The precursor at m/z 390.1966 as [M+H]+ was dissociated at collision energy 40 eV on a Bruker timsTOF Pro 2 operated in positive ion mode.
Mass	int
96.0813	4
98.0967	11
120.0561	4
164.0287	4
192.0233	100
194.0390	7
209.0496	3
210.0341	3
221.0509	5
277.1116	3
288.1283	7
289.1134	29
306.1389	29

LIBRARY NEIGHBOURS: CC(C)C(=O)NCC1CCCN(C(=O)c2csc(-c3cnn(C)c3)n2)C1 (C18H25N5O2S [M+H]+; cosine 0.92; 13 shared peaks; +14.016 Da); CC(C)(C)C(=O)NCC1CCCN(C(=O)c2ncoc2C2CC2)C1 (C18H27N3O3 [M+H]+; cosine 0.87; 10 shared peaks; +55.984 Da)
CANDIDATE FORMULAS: C19H24F5N3 (+0.7 ppm), C19H27N5O2S (+2.0 ppm), C18H32ClN3O2S (-2.7 ppm), C14H27F4N5OS (+5.3 ppm); 77 CHNOPSFCl formulas within 10 ppm
FORMULA: C19H27N5O2S
PRECURSOR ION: C19H28N5O2S+
FRAGMENTS: 306.1389 C14H20N5OS+; 289.1134 C14H17N4OS+; 288.1283 C14H18N5S+; 192.0233 C8H6N3OS+; 98.0967 C6H12N+
SMILES: Cn1cc(-c2nc(C(=O)N3CCCC(CNC(=O)C(C)(C)C)C3)cs2)cn1
NAME: 2,2-dimethyl-N-({1-[2-(1-methyl-1H-pyrazol-4-yl)-1,3-thiazole-4-carbonyl]piperidin-3-yl}methyl)propanamide
